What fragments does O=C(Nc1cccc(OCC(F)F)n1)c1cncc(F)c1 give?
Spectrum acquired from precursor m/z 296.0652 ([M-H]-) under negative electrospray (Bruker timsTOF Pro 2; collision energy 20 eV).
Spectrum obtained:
# Ion m/z, Abund [%]
96.025, 4.0
133.040, 10.3
163.031, 16.7
199.033, 2.1
201.046, 2.2
208.052, 7.8
232.054, 3.0
236.047, 13.0
256.053, 75.2
276.059, 15.5
296.066, 100.0
Ion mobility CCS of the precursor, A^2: 162.5
